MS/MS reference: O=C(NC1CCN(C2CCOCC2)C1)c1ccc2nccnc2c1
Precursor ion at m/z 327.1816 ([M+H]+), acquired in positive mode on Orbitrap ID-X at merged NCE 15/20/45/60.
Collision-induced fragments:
# S over 30%
327.181 [C18H23N4O2+]
# M 5 to 30%
157.039 [C9H5N2O+],82.065 [C5H8N+],70.065 [C4H8N+],67.054 [C5H7+],55.054 [C4H7+]
# W up to 5%
110.096 [C7H12N+],43.018 [C2H3O+],57.070 [C4H9+]
